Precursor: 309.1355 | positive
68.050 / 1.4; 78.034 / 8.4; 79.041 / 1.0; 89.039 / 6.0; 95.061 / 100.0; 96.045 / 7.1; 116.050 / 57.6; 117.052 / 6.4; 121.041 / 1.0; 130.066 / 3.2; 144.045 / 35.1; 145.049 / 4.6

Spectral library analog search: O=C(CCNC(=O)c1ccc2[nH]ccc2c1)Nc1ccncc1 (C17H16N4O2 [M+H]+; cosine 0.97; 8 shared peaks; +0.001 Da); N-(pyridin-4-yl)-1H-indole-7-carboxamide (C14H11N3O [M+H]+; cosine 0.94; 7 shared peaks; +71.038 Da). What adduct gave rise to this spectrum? [M+H]+. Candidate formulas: C17H16N4O2 (+2.9 ppm), C13H24O6S (-3.7 ppm), C14H20N4O2S (-8.0 ppm), C15H26Cl2O2 (-9.0 ppm), C10H21FN6S2 (+9.4 ppm); 35 CHNOPSFCl formulas within 10 ppm. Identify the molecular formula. C17H16N4O2. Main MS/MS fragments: 144.045 C9H6NO+; 116.050 C8H6N+; 95.061 C5H7N2+; 78.034 C5H4N+. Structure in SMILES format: O=C(CCNC(=O)c1cccc2cc[nH]c12)Nc1ccncc1. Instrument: Bruker timsTOF Pro 2. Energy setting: 60 eV. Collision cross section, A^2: 176.7.
